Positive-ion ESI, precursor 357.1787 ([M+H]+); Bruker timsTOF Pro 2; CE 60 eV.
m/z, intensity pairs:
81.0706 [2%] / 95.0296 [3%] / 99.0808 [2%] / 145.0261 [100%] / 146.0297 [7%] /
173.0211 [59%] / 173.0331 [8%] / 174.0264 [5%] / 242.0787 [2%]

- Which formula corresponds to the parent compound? C18H23F3N2O2
- Molecular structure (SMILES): O=C(c1ccc(C(F)(F)F)cc1)N1CCN(CC2CCOCC2)CC1
